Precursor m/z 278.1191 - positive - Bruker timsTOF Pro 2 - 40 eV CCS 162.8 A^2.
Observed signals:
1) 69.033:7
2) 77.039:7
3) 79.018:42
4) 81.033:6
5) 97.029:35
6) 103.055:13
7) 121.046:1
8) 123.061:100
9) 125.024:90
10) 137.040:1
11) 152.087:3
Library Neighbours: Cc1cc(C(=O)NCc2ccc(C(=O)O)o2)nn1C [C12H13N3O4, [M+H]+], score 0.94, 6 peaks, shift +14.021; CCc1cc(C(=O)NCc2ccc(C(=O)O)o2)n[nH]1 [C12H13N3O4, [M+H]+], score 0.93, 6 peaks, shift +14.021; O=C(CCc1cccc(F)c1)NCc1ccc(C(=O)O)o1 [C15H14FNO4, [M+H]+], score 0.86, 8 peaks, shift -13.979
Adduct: [M+H]+
Neutral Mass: 277.1114
Formula: C15H16FNO3
Name: 5-({[(2-fluoro-5-methylphenyl)methyl](methyl)amino}methyl)furan-2-carboxylic acid
Smiles: Cc1ccc(F)c(CN(C)Cc2ccc(C(=O)O)o2)c1
